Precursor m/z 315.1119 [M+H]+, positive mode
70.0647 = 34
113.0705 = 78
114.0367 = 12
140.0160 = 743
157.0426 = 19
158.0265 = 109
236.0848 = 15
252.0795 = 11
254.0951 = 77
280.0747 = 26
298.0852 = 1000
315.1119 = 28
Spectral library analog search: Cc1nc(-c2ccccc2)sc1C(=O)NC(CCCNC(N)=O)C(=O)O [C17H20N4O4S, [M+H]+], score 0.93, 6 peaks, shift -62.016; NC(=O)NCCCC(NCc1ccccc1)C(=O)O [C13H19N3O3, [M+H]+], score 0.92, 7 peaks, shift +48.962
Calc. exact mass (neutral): 314.1049
Which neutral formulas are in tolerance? C12H18N4O4S (-0.8 ppm), C10H20FN2O6P (+1.0 ppm), C15H14F4N2O (+1.3 ppm), C13H19FN4S2 (+3.5 ppm), C12H16ClFN6O (-3.8 ppm); 27 CHNOPSFCl formulas within 5 ppm
State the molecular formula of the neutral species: C12H18N4O4S
Major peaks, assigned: 298.0852 C12H16N3O4S+; 140.0160 C6H6NOS+; 113.0705 C5H9N2O+
Mass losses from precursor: H3N (ammonia) to 298.0852
Predicted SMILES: Cc1nc(C)c(C(=O)NC(CCCNC(N)=O)C(=O)O)s1
MS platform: Orbitrap ID-X
Which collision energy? NCE 15
